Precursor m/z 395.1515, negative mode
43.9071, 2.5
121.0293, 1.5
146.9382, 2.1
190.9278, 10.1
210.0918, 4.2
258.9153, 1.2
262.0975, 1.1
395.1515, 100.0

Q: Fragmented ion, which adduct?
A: [M-H]-
Q: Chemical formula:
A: C24H20N4O2
Q: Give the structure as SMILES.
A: Cc1ccccc1NC(=O)c1cnn(-c2ccccc2)c1NC(=O)c1ccccc1
Q: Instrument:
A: Orbitrap ID-X
Q: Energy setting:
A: NCE 20%
